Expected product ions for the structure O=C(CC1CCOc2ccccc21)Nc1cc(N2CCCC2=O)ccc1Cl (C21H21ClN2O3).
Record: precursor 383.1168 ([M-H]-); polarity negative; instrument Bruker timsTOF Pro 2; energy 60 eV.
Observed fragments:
{173.0722, 100%}, {209.0494, 86%}, {145.0663, 15%}, {105.0459, 14%}, {119.0516, 8%}, {117.0459, 8%}, {117.0346, 6%}, {147.0824, 6%}
Ion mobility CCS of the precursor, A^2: 199.3
